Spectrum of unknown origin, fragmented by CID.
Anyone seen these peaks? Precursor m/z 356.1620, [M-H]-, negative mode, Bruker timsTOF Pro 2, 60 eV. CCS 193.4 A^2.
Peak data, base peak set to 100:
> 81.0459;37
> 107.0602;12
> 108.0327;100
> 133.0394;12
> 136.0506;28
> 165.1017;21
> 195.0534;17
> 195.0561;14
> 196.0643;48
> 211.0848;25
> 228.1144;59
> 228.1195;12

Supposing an [M-H]- ion, M works out to 356.1620 + 1.0073 = 357.1693 Da.
Considering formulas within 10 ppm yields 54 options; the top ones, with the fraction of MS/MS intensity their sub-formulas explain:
C12H23N9O2S -0.7 ppm, 97%
C19H23N3O4 +1.2 ppm, 100%
C13H24N7O3P +4.1 ppm, 88%
C14H23F4N3O3 +4.8 ppm, 94%
Result: C19H23N3O4 explains the most MS/MS signal at +1.2 ppm, RDBE 10.
Interpretation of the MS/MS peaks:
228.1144 C13H14N3O-, loss of C6H8O3
196.0643 C12H8N2O-, loss of C7H14NO3
108.0327 C5H4N2O-, loss of C14H18NO3
81.0459 C4H5N2-, loss of C15H17NO4
Substructure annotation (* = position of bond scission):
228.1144 *CN(Cc1ccccc1)C(=O)c1cnn(*)c1C
108.0327 *C(=O)c1cnn(*)c1C
81.0459 *c1cnn(*)c1C
Pretty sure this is Cc1c(C(=O)N(CC(=O)O)Cc2ccccc2)cnn1C1CCOCC1 - formula checks out as C19H23N3O4.
